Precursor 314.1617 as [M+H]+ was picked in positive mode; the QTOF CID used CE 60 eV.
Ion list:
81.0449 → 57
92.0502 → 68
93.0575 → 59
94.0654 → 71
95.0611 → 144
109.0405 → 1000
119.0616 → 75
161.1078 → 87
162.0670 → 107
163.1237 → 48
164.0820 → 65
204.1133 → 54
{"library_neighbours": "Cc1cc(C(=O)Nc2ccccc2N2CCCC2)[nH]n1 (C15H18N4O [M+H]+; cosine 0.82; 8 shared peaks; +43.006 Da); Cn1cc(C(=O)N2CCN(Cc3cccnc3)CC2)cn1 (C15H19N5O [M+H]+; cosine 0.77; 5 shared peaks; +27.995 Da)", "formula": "C16H19N5O2", "groups": "amide, aniline nitrogen, benzene ring, pyrrolidine, pyrazole", "name": "N-[5-carbamoyl-2-(pyrrolidin-1-yl)phenyl]-4-methyl-1H-pyrazole-3-carboxamide", "smiles": "Cc1c[nH]nc1C(=O)Nc1cc(C(N)=O)ccc1N1CCCC1"}
